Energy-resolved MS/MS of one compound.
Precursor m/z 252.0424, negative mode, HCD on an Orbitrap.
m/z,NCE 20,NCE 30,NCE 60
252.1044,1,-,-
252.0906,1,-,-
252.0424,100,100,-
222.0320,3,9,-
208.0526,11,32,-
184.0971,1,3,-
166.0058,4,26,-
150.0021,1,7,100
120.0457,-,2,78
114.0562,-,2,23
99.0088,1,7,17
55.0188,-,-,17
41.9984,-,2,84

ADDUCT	[M-H]-
FRAGMENTS	208.0526 C11H11ClNO-; 166.0058 C8H5ClNO-; 114.0562 C5H8NO2-; 99.0088 C4H3O3-; 55.0188 C3H3O-; 41.9984 CNO-
FORMULA	C12H12ClNO3
SMILES	c1cccc(Cl)c1CN1CC(C(=O)O)CC1=O
